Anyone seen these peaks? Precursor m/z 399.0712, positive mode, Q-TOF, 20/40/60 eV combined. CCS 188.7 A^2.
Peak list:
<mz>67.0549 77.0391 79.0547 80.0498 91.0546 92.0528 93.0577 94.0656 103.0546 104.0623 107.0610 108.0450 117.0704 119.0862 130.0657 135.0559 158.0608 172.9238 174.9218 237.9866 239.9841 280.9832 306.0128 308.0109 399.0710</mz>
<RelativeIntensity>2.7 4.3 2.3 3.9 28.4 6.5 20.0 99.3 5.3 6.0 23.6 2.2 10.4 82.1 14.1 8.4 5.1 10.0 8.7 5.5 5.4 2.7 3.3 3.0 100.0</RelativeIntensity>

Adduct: [M+H-H2O]+. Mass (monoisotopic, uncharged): 416.0736. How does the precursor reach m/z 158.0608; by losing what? C10H12BrNO. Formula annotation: C20H21BrN2O3. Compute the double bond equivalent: 11. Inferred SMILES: O=C(Nc1cccc(C(=O)NC2CCC(O)CC2)c1)c1cccc(Br)c1.
